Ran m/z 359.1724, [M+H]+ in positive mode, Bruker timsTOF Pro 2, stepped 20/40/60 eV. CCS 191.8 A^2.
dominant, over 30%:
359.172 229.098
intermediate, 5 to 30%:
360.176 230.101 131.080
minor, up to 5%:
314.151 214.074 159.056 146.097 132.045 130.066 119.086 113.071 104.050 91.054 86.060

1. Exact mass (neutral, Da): 358.1641
2. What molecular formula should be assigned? C18H22N4O4
3. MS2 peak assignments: 229.098 C13H13N2O2+, 131.080 C5H11N2O2+, 119.086 C9H11+
4. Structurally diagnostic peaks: 91.054 = benzyl/tropylium
5. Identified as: 3-hydroxy-1-{4-hydroxy-1-[3-(propan-2-yl)phenyl]-1H-pyrazole-3-carbonyl}pyrrolidine-3-carboxamide
6. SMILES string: c1(-n2cc(O)c(C(=O)N3CCC(O)(C(N)=O)C3)n2)cccc(C(C)C)c1
